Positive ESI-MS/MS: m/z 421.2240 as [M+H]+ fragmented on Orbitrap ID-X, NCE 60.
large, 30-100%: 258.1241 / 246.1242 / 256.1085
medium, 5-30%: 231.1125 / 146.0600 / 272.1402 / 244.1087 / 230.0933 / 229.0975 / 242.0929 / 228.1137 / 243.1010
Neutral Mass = 420.2161
Formula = C24H28N4O3
Rdbe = 13
Groups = methoxy, aniline nitrogen, benzene ring, piperazine, pyrimidine
Smiles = COc1cc2nc(C3CC3)nc(N3CCN(c4ccccc4OC)CC3)c2cc1OC
